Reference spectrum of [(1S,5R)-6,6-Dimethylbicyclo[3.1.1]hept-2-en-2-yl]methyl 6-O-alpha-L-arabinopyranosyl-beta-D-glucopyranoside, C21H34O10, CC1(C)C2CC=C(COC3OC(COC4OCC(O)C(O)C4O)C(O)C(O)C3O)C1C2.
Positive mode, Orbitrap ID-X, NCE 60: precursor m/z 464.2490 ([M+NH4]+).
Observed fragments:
DOMINANT (over 30%): 69.033 [C4H5O+],73.028 [C3H5O2+],79.054 [C6H7+],85.028 [C4H5O2+],93.069 [C7H9+],107.085 [C8H11+]
INTERMEDIATE (5 to 30%): 45.033 [C2H5O+],55.018 [C3H3O+],57.033 [C3H5O+],61.028 [C2H5O2+],91.054 [C7H7+],95.049 [C6H7O+],97.028 [C5H5O2+],115.039 [C5H7O3+],127.038 [C6H7O3+],135.117 [C10H15+]
